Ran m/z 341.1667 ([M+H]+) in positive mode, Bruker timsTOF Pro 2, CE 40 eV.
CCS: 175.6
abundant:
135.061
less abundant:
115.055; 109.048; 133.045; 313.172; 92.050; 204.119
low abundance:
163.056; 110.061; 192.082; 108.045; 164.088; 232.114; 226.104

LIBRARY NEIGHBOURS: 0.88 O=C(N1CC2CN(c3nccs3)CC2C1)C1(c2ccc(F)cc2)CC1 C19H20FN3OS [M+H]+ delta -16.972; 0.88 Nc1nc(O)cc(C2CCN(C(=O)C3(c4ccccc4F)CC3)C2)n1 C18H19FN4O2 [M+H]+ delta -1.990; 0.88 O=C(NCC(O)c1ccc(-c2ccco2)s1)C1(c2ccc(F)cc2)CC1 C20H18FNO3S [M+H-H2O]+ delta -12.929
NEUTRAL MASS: 340.1587
FORMULA: C20H21FN2O2
NEUTRAL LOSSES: CO (carbon monoxide) to 313.172
GROUPS: amide; benzene ring; pyridine; pyrrolidine; aryl fluoride
SMILES: O=C(N1CCC(OCc2ccncc2)C1)C1(c2cccc(F)c2)CC1
